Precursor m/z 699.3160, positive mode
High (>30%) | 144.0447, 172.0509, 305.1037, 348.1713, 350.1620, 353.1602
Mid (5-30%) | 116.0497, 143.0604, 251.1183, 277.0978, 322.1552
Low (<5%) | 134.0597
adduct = [2M+H]+
formula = C19H19N5O2
precursor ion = C38H39N10O4+
smiles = CCNC(=O)c1ccc(NC(=O)c2ccccc2-n2ccnn2)c(C)c1
name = N-ethyl-3-methyl-4-[2-(1H-1,2,3-triazol-1-yl)benzamido]benzamide
instrument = Bruker timsTOF Pro 2
collision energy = 20/40/60 eV combined
ccs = 253.9
